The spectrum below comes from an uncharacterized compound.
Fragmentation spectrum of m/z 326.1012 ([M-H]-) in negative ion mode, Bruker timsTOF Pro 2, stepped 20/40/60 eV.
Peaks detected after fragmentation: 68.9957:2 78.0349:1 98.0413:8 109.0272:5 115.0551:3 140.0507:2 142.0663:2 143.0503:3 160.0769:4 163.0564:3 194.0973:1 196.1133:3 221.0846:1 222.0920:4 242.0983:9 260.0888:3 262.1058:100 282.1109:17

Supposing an [M-H]- ion, M works out to 326.1012 + 1.0073 = 327.1085 Da.
Neutral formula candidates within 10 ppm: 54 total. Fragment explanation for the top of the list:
C16H16F3NO3 +0.8 ppm, 97%
C11H14FN7O4 -2.0 ppm, 99%
C10H17F3N5O2P +3.9 ppm, 98%
C19H15F2NO2 +4.3 ppm, 96%
C9H13F4N7O2 +5.5 ppm, 100%
Fragment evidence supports C16H16F3NO3 and C9H13F4N7O2 equally; accepted formula C16H16F3NO3 at +0.8 ppm with RDBE 8.
Breaking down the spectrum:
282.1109 C15H15F3NO-, loss of carbon dioxide (CO2)
242.0983 C15H13FNO-, loss of CH2F2O2
222.0920 C15H12NO-, loss of CH3F3O2
160.0769 C10H10NO-, loss of C6H5F3O2
109.0272 C4H4F3-, loss of C12H11NO3
For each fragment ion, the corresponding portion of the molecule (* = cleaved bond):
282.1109 *C1(C(F)(F)F)CCN(C(=O)c2ccc3c(c2)CCC3)C1
160.0769 *N(*)C(=O)c1ccc2c(c1)CCC2
Identified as O=C(c1ccc2c(c1)CCC2)N1CCC(C(=O)O)(C(F)(F)F)C1 (molecular formula C16H16F3NO3).
